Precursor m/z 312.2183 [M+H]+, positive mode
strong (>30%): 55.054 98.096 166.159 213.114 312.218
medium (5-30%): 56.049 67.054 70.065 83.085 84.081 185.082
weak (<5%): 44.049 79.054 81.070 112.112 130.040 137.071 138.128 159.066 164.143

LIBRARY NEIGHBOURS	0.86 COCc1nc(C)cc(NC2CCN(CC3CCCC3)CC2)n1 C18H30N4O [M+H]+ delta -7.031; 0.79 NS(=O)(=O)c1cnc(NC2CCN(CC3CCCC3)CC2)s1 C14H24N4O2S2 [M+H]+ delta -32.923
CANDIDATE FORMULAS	C18H25N5 (+0.1 ppm), C14H30FNO5 (+0.7 ppm), C10H29N7O2S (+2.2 ppm), C15H26FN5O (-3.6 ppm), C17H29NO4 (+4.4 ppm)
FORMULA	C18H25N5
SMILES	c1cc2c(NC3CCN(CC4CCCC4)CC3)ncnc2cn1
INSTRUMENT	Orbitrap ID-X, MSn scans merged into one pseudo-MS2
COLLISION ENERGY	merged NCE 20/30/40/60
